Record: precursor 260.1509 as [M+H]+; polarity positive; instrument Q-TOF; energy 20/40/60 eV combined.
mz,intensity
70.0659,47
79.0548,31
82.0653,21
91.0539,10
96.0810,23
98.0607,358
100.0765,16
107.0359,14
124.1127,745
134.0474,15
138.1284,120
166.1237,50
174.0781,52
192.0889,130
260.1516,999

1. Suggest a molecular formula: C13H17N5O
2. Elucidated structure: N#Cc1ncn(CC(=O)N(C2CCCC2)C2CC2)n1
3. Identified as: 2-(3-cyano-1H-1,2,4-triazol-1-yl)-N-cyclopentyl-N-cyclopropylacetamide
